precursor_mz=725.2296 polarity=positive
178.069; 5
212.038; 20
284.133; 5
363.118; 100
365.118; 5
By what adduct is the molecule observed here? [2M+H]+. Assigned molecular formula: C18H19FN2O3S. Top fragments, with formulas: 212.038 C9H10NO3S+. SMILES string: Cc1ccc(C(=O)N2CCCc3cc(F)ccc32)cc1NS(C)(=O)=O. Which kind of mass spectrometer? Bruker timsTOF Pro 2. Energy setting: stepped 20/40/60 eV. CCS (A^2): 244.3.
